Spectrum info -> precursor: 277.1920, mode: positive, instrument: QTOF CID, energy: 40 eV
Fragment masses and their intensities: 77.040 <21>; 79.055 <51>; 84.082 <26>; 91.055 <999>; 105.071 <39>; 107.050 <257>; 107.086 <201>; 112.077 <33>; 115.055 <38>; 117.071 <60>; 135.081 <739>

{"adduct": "[M+H]+", "formula": "C16H24N2O2", "groups": "amide, primary amine, benzene ring", "smiles": "CCOc1ccccc1CN(C)C(=O)C1CCCC1N"}
